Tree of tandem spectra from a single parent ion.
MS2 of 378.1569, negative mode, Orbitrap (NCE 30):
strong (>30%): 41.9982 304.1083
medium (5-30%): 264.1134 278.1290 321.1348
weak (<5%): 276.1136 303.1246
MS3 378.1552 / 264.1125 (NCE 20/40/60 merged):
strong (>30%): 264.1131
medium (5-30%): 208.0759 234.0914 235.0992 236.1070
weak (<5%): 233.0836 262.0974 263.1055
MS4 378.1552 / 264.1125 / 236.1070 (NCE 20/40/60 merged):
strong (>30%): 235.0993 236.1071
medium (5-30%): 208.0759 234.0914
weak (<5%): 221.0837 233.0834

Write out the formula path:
C20H20N5O3-, minus C4H6N2O2 gives C16H14N3O-, minus N2 gives C16H14NO-
1. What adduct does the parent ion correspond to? [M-H]-
2. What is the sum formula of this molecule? C20H21N5O3
3. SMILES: CNC(=O)NC(=O)Cn1c2c(c(=O)n3nc(-c4cccc(C)c4)cc13)CCC2
